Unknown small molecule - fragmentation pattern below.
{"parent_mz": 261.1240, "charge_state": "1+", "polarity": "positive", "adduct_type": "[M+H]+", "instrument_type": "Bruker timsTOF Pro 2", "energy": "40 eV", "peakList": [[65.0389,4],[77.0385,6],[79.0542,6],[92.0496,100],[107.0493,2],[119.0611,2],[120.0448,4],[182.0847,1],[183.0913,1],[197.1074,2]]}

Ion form [M+H]+; neutral M computed as 261.1240 - 1.0073 = 260.1167.
formula_candidates=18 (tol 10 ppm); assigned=C14H16N2O3; error=+2.4 ppm; rdbe=8
Main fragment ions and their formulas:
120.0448 C7H6NO+, loss of C7H11NO2
92.0496 C6H6N+, loss of C8H11NO3
79.0542 C6H7+, loss of C8H10N2O3
77.0385 C6H5+, loss of C8H12N2O3
65.0389 C5H5+, loss of C9H12N2O3
Fragments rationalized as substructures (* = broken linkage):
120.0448 *C(=O)c1cc(C)ccn1
92.0496 *c1cc(C)ccn1
79.0542 *C1CC1C1CC1*
77.0385 *C1CC1C1CC1*
The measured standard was (1RS,1'RS&,2RS,2'RS&)-2'-(4-methylpyridine-2-amido)-[1,1'-bi(cyclopropane)]-2-carboxylic acid (C14H16N2O3), SMILES Cc1ccnc(C(=O)NC2CC2C2CC2C(=O)O)c1.
Note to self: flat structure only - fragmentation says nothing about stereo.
